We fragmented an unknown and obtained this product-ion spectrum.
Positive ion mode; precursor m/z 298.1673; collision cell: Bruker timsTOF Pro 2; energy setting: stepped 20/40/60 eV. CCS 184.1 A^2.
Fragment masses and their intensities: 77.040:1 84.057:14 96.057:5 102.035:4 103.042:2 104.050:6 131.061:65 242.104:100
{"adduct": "[M+H]+", "formula": "C16H19N5O", "smiles": "CC(C)(C)n1cc(NC(=O)CNc2ccc(C#N)cc2)cn1"}
